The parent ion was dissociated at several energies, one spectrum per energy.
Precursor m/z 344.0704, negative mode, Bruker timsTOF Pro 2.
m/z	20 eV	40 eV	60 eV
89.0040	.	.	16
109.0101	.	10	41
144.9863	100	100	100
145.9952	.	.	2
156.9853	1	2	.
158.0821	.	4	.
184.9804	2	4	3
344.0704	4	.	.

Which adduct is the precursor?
[M-H]-
Key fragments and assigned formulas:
144.9863 C6H3ClFO-, 109.0101 C6H2FO-
Candidate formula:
C15H17ClFNO5
Name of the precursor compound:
2-[2-(3-chloro-4-fluorophenoxy)-N-(oxan-4-yl)acetamido]acetic acid
Enter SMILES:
O=C(O)CN(C(=O)COc1ccc(F)c(Cl)c1)C1CCOCC1
